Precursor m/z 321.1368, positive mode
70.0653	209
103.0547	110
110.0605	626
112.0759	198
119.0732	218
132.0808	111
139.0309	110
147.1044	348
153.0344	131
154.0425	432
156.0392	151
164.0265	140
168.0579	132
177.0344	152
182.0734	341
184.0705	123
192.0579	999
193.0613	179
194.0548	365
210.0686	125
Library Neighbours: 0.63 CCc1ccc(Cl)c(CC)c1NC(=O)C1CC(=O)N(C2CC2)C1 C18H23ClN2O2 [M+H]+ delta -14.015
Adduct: [M+H]+
Neutral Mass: 320.1292
Formula: C17H21ClN2O2
Precursor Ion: C17H22ClN2O2+
Smiles: CCc1ccc(Cl)c(CC)c1NC(=O)Cc1c(C)noc1C
Instrument: Bruker timsTOF Pro 2
Collision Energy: 40 eV
Ccs: 178.0
